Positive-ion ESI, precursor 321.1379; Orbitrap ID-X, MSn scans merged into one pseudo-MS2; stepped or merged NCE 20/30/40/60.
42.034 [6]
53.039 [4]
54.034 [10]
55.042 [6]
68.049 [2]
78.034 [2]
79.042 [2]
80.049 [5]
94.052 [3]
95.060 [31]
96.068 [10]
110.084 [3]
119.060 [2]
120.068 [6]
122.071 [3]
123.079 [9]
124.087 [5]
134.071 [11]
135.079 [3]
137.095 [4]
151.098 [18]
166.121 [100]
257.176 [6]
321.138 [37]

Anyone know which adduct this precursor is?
[M+H]+
Neutral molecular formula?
C15H20N4O2S
Formula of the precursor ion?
C15H21N4O2S+
Determine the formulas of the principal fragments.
166.121 C8H14N4+, 151.098 C7H11N4+, 134.071 C7H8N3+, 123.079 C6H9N3+, 42.034 C2H4N+
Structural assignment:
Cc1nc(N(C)C)nc(C)c1NS(=O)(=O)Cc1ccccc1
